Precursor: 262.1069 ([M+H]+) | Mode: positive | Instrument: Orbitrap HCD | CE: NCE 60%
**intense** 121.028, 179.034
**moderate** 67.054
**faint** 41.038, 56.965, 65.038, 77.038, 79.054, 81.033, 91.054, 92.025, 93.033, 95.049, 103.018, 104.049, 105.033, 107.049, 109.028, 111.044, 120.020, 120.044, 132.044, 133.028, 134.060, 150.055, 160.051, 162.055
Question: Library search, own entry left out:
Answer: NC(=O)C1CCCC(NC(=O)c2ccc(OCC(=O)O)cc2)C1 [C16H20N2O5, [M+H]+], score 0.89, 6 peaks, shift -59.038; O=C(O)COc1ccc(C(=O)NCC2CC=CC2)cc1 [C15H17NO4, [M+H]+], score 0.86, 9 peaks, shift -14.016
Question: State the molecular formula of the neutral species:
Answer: C14H15NO4
Question: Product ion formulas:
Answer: 179.034 C9H7O4+, 121.028 C7H5O2+, 67.054 C5H7+
Question: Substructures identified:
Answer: carboxylic acid, amide, benzene ring
Question: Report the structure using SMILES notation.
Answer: O=C(O)COc1ccc(C(=O)N2CC=CCC2)cc1
